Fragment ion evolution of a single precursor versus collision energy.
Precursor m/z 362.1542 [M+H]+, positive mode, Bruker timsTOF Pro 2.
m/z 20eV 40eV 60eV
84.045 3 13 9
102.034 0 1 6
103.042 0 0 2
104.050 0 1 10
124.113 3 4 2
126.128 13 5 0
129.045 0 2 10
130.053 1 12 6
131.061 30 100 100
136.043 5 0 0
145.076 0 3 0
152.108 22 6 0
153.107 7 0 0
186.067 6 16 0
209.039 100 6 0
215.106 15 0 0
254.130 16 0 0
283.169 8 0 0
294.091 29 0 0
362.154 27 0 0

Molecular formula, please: C18H23N3O3S
Any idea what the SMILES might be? CS(=O)(=O)N(CC(=O)N(C1CCCC1)C1CC1)c1ccc(C#N)cc1
Proper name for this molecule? 2-[N-(4-cyanophenyl)methanesulfonamido]-N-cyclopentyl-N-cyclopropylacetamide
